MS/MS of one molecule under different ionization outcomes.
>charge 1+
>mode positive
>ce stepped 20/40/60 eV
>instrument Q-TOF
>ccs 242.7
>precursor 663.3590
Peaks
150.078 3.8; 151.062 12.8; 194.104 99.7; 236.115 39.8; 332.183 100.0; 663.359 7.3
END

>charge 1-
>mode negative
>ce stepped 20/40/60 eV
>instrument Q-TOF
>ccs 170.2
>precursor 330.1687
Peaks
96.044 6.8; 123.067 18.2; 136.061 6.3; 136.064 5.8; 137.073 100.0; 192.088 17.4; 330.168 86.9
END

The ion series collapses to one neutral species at 331.1759 from 663.3590 as [2M+H]+; 331.1760 from 330.1687 as [M-H]-.
FORMULA: C15H21N7O2
FRAGMENTS: from the [M-H]- precursor, 192.088 C8H10N5O-, 137.073 C7H9N2O-, 136.064 C5H6N5-, 123.067 C5H7N4-, 96.044 C5H6NO-
SMILES: Cc1n[nH]c(C)c1C1COCCN1C(=O)c1nc2n(n1)CCCN2
